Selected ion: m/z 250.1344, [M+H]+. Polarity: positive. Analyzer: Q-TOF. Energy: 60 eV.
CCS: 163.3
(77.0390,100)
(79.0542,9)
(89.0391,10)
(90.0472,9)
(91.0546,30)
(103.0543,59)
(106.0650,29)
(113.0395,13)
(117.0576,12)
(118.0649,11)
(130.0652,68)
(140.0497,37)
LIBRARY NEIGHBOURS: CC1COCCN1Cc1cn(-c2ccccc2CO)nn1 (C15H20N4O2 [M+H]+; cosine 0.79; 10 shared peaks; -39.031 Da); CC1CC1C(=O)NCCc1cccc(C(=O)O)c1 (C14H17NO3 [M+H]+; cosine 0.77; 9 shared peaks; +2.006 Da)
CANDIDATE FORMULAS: C16H15N3 (+2.1 ppm), C13H16FN3O (-2.5 ppm), C6H13F2N9 (+3.7 ppm), C10H17F2N3O2 (-7.1 ppm), C11H21FNO2P (-9.1 ppm); 9 CHNOPSFCl formulas within 10 ppm
FORMULA: C16H15N3
PRECURSOR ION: C16H16N3+
FRAGMENTS: 140.0497 C10H6N+, 106.0650 C7H8N+, 91.0546 C7H7+, 90.0472 C7H6+, 89.0391 C7H5+, 79.0542 C6H7+, 77.0390 C6H5+
GROUPS: aniline nitrogen; benzene ring; pyrazole
SMILES: c1cccc(-c2n[nH]cc2CNc2ccccc2)c1
